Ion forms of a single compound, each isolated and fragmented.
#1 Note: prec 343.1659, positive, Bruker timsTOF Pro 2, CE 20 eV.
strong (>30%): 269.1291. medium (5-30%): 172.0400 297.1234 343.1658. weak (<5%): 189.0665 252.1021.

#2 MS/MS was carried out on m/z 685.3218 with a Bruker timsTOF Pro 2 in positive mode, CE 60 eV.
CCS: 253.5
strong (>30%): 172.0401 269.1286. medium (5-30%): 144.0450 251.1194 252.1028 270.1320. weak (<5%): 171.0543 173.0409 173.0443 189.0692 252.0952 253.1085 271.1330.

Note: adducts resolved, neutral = 342.1586 from 343.1659 as [M+H]+; 342.1573 from 685.3218 as [2M+H]+.
{"formula": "C19H22N2O4", "fragments": "from the [M+H]+ precursor, 297.1234 C17H17N2O3+; 269.1291 C16H17N2O2+; 172.0400 C10H6NO2+", "smiles": "c1c(C(=O)NC2(C(=O)OCC)CCCCC2)[nH]c(=O)c2ccccc12"}
